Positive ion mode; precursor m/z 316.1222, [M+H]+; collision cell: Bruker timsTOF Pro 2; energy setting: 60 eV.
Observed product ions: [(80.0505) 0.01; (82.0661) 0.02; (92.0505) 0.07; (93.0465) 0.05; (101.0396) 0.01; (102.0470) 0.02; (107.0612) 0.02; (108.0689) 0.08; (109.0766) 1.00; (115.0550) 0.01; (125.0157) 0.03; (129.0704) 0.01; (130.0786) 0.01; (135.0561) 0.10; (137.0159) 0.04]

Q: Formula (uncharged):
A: C17H18ClN3O
Q: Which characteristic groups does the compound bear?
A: urea, benzene ring, pyridine, aryl chloride
Q: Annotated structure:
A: Cc1cnccc1NC(=O)NC1(c2ccc(Cl)cc2)CCC1
